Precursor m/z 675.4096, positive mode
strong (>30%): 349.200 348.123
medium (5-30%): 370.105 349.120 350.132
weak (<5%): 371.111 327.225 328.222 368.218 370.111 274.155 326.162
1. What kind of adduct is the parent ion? [2M+Na]+
2. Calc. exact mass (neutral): 326.2107
3. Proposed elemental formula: C19H26N4O
4. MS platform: Bruker timsTOF Pro 2
5. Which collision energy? 20/40/60 eV combined
6. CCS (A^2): 253.0
